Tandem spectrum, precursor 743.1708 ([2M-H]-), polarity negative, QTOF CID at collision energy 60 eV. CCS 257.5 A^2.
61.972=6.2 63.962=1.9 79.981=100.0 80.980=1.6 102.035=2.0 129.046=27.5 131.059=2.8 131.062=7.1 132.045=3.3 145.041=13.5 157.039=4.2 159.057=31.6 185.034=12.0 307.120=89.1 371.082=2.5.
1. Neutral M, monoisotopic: 372.0892
2. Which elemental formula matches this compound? C17H16N4O4S
3. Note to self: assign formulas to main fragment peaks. 159.057 C9H7N2O-; 129.046 C8H5N2-; 79.981 H2NO2S-
4. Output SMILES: c1(NC(=O)Cn2ncc(=O)c3ccccc32)ccc(CS(N)(=O)=O)cc1
